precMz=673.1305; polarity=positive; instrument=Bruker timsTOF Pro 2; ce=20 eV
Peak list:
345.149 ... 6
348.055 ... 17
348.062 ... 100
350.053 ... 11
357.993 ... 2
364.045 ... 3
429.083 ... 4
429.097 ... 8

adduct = [2M+Na]+
formula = C14H16FN3OS2
precursor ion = C28H32F2N6NaO2S4+
rdbe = 8
